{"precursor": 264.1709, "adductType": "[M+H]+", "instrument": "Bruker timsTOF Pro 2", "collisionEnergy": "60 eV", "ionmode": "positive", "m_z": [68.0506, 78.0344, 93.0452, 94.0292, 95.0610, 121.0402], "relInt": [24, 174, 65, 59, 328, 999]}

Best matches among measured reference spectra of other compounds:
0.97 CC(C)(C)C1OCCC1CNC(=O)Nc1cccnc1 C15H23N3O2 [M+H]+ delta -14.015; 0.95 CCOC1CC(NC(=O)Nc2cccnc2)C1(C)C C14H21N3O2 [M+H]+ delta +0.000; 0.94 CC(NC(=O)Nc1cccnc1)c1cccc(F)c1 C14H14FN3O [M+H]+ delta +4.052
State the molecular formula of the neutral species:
C14H21N3O2
Which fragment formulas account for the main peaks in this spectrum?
121.0402 C6H5N2O+; 95.0610 C5H7N2+; 94.0292 C5H4NO+; 93.0452 C5H5N2+; 78.0344 C5H4N+
Please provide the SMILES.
CC(C)C1OCCC1CNC(=O)Nc1cccnc1
